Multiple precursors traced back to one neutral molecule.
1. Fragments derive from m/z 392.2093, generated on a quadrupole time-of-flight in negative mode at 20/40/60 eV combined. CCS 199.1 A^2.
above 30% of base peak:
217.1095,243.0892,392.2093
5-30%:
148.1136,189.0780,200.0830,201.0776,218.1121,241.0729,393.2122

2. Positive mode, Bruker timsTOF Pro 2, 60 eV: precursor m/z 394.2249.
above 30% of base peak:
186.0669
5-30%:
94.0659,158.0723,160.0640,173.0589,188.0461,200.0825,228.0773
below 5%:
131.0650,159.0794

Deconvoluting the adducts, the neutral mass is 393.2166 from 392.2093 as [M-H]-, 393.2176 from 394.2249 as [M+H]+.
FORMULA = C22H27N5O2
FRAGMENTS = from the [M+H]+ precursor, 228.0773 C12H10N3O2+, 200.0825 C11H10N3O+, 186.0669 C10H8N3O+, 159.0794 C11H11O+, 158.0723 C9H8N3+
SMILES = CCc1cccc(CC)c1NC(=O)CCc1c(C)nc2c(C(N)=O)cnn2c1C
